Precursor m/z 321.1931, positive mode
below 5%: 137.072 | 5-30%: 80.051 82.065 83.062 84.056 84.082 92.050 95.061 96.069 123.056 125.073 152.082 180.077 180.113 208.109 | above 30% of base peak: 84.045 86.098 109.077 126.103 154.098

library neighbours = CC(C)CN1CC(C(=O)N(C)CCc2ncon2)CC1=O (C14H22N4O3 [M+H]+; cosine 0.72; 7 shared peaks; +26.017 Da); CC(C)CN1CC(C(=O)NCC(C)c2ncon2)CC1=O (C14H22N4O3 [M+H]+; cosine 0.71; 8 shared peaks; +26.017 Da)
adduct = [M+H]+
formula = C16H24N4O3
fragments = 154.098 C7H12N3O+; 126.103 C6H12N3+; 86.098 C5H12N+
diagnostic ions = 84.082 = tetrahydropyridinium (piperidine type)
groups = amide; lactam; piperidine
smiles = CC(C)CN1CC(C(=O)N2CCCC(c3ncon3)C2)CC1=O
instrument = Bruker timsTOF Pro 2
collision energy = 60 eV
ccs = 175.2
